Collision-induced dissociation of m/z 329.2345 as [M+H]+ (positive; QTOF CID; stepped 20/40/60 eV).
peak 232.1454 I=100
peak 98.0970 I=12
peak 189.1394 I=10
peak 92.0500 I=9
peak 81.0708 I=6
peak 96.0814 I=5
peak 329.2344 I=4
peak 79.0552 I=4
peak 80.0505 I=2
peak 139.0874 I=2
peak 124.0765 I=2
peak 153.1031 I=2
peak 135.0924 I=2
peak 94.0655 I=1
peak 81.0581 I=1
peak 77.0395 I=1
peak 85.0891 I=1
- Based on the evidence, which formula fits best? C19H28N4O
- What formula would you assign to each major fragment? 232.1454 C13H18N3O+, 189.1394 C12H17N2+, 98.0970 C6H12N+, 96.0814 C6H10N+, 92.0500 C6H6N+, 81.0708 C6H9+, 79.0552 C6H7+
- Which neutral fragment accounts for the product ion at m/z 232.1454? C6H11N
- State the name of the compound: 1-methyl-N-({1-[(pyridin-4-yl)methyl]piperidin-4-yl}methyl)-2-azabicyclo[2.1.1]hexane-2-carboxamide
- Tentative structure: CC12CC(CN1C(=O)NCC1CCN(Cc3ccncc3)CC1)C2
